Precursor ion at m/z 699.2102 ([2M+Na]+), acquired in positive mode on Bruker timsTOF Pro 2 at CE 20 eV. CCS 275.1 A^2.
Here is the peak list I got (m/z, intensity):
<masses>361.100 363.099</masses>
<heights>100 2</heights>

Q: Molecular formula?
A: C16H19FN2O3S
